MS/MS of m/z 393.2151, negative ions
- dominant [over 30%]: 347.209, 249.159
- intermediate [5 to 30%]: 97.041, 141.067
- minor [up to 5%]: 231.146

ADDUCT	[M+HCOO]-
FORMULA	C18H28N4O3
FRAGMENTS	347.209 C18H27N4O3-, 249.159 C14H21N2O2-, 141.067 C6H9N2O2-, 97.041 C4H5N2O-
SMILES	Cn1cc(OC2CN(CC(=O)NCCC3=CCCCC3)CC2O)cn1
INSTRUMENT	Bruker timsTOF Pro 2
COLLISION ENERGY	20/40/60 eV combined
CCS	197.4
